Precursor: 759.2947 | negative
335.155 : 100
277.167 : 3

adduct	[2M-H]-
formula	C17H24N4O4S
fragments	335.155 C16H23N4O2S-
name	2-(1-{[1-(pyrrolidine-1-carbonyl)piperidin-3-yl]formamido}ethyl)-1,3-thiazole-5-carboxylic acid
smiles	CC(NC(=O)C1CCCN(C(=O)N2CCCC2)C1)c1ncc(C(=O)O)s1
instrument	Bruker timsTOF Pro 2
collision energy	40 eV
ccs	274.1
